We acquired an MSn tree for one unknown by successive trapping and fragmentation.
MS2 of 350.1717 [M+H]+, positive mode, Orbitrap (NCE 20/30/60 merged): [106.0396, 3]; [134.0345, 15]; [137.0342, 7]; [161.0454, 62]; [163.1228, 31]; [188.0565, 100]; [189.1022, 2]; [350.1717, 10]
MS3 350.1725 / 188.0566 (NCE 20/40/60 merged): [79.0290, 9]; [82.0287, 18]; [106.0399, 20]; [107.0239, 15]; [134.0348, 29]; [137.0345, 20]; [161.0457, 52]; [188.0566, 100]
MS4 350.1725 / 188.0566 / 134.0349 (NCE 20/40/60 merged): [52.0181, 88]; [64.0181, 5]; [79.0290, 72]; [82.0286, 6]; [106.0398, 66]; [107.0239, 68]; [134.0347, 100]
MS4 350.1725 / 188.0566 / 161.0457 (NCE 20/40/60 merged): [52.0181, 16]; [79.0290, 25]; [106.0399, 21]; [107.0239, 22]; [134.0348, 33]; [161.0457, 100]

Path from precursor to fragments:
C18H20N7O+, minus C10H14N2 gives C8H6N5O+, minus C2H2N2 gives C6H4N3O+
C18H20N7O+, minus C10H14N2 gives C8H6N5O+, minus CHN gives C7H5N4O+
FORMULA: C18H19N7O
SMILES: n1ccnn1-c1ccc(NC(=O)N2CCC(c3cccnc3)CC2)cn1
